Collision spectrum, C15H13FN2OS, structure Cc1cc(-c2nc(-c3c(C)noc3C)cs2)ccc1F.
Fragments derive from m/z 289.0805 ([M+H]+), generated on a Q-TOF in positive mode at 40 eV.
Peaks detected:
# big peaks (over 30%)
136.056, 220.060, 259.034 [C13H8FN2OS+]
# mid-size peaks (5 to 30%)
70.995, 85.011, 112.022, 113.006, 153.017, 154.032, 206.044, 232.049 [C12H9FN2S+], 247.071 [C13H12FN2S+]
CCS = 167.2
